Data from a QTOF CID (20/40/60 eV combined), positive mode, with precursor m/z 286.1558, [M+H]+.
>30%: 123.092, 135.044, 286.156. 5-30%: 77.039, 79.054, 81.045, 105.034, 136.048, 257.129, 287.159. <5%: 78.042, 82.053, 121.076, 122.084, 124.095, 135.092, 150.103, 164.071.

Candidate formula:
C16H19N3O2
Report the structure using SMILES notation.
c1cc(CNCC2CCCn3ccnc32)c2c(c1)OCO2
